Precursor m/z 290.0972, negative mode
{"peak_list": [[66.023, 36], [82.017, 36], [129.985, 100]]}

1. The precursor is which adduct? [M-H]-
2. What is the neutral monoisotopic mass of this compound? 291.1041
3. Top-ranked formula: C14H17N3O2S
4. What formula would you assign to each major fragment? 129.985 C3H2N2O2S-, 66.023 C3H2N2-
5. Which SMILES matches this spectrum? Cc1cc(C)c2c(c1)N(S(=O)(=O)c1cn[nH]c1)CCC2
6. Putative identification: 5,7-dimethyl-1-(1H-pyrazole-4-sulfonyl)-1,2,3,4-tetrahydroquinoline
7. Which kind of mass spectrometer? Bruker timsTOF Pro 2
8. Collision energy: 40 eV
9. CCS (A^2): 166.4
